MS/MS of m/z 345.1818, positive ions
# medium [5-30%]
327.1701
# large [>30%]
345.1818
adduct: [M+H]+
candidate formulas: C14H27F3N2O2S (0.0 ppm), C20H20N6 (-1.2 ppm), C11H26ClFN6O3 (+1.8 ppm), C18H29ClO4 (-2.7 ppm), C19H24N2O4 (+2.7 ppm); 27 CHNOPSFCl formulas within 5 ppm
formula: C20H20N6
name: 2-(1-{3-methyl-3H-imidazo[4,5-b]pyridin-2-yl}piperidin-4-yl)-1,8-naphthyridine
smiles: Cn1c(N2CCC(c3ccc4cccnc4n3)CC2)nc2cccnc21
instrument: Orbitrap ID-X
collision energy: 20% (normalized)
